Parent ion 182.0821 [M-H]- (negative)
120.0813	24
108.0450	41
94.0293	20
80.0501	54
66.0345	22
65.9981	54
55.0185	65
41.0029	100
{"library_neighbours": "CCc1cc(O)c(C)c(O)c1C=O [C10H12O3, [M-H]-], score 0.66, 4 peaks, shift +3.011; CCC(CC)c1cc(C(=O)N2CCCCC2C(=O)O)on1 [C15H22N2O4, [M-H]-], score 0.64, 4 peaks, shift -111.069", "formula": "C9H13NO3", "fragments": "80.0501 C5H6N-; 55.0185 C3H3O-; 41.0029 C2HO-", "rdbe": "4", "smiles": "Cc1noc(C)c1C(C)CC(=O)O", "instrument": "Orbitrap ID-X", "collision_energy": "NCE 60%"}
